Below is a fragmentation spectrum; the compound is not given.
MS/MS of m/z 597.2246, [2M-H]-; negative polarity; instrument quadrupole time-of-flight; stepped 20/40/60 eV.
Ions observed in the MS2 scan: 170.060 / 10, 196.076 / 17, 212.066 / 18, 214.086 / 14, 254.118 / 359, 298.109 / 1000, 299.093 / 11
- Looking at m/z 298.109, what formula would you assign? C17H16NO4-
- Empirical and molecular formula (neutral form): C17H17NO4
- Ring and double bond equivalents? 10
- Translate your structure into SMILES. O=C(O)CC1COCCN1C(=O)c1cccc2ccccc12
